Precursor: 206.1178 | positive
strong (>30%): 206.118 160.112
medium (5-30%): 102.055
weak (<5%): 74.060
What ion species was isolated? [M+H]+
If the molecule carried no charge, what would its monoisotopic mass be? 205.1103
Formula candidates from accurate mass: C12H15NO2 (+1.2 ppm), C5H15N7S (-2.1 ppm), C9H16FNO3 (-4.4 ppm)
MolecularFormula: C12H15NO2
Substructures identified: carboxylic acid, tertiary amine, benzene ring
Annotated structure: CC(C(=O)O)N1CCc2ccccc2C1
MS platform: Orbitrap ID-X
Energy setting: NCE 20%
